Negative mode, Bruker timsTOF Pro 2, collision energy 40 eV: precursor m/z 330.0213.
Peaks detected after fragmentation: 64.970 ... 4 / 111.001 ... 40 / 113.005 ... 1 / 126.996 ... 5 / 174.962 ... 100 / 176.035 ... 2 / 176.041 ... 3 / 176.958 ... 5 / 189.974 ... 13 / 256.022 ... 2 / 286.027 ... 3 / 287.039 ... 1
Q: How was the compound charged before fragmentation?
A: [M-H]-
Q: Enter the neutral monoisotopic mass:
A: 331.0281
Q: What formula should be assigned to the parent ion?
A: C13H13ClNO5S-
Q: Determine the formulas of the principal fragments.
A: 189.974 C6H5ClNO2S-, 174.962 C6H4ClO2S-, 111.001 C6H4Cl-
Q: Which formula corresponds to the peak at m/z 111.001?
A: C6H4Cl-
Q: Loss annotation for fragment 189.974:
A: C7H8O3
Q: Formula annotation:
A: C13H14ClNO5S
Q: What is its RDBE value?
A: 7
Q: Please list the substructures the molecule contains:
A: carboxylic acid, sulfonamide, benzene ring, pyrrolidine, aryl chloride
Q: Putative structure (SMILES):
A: C12COCC1CN(S(=O)(=O)c1cc(Cl)ccc1C(=O)O)C2
